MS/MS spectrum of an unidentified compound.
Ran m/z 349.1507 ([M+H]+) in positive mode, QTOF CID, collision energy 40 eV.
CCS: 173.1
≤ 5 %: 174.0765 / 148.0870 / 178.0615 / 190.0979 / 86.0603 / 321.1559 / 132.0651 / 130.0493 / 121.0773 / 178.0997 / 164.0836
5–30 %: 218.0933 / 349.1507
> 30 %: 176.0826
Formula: C16H20N4O5
Groups: carboxylic acid; amide; morpholine; pyrazole; pyrimidine
Smiles: c1(C)nc2cc(O)nn2c(C)c1CCC(=O)N1CCOC(C(=O)O)C1
